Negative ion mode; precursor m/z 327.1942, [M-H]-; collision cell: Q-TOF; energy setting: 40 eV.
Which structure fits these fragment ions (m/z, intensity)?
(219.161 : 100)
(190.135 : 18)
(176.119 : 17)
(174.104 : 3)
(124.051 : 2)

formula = C17H24N6O
smiles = Cc1cc(C(=O)N2CC(c3nc(C(C)C)n[nH]3)C(C3CC3)C2)[nH]n1
name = 5-[(3R,4R)-4-cyclopropyl-1-(3-methyl-1H-pyrazole-5-carbonyl)pyrrolidin-3-yl]-3-(propan-2-yl)-1H-1,2,4-triazole
